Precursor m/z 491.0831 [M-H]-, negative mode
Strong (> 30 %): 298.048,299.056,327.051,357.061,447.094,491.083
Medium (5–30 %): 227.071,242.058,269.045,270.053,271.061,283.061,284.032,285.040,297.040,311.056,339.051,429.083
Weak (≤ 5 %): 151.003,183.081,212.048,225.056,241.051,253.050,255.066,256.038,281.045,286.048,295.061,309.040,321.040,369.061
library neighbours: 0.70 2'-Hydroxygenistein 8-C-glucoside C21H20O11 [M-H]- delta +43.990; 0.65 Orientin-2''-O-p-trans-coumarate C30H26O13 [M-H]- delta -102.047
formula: C22H20O13
class: Benzenoids > Anthracenes
smiles: C1(CO)OC(c2c(O)c(O)c3c(c2O)C(=O)c2c(cc(O)c(C(=O)O)c2C)C3=O)C(O)C(O)C1O
name: Carminic acid
instrument: Orbitrap ID-X, MSn scans merged into one pseudo-MS2
collision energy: stepped or merged NCE 20/30/40/45/60
